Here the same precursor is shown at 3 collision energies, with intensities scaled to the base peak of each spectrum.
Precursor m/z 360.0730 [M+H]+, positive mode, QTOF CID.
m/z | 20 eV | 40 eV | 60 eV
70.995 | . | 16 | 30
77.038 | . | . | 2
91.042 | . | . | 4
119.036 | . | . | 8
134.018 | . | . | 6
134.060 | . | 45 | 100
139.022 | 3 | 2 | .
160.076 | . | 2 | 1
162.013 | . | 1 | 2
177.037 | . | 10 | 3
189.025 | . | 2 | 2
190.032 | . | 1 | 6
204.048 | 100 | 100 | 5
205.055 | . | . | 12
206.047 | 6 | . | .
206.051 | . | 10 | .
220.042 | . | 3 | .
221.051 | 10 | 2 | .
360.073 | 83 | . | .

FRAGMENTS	205.055 C11H11NOS+; 204.048 C11H10NOS+
FORMULA	C18H17NO3S2
SMILES	COc1ccc(-c2nc(CS(=O)(=O)c3ccc(C)cc3)cs2)cc1
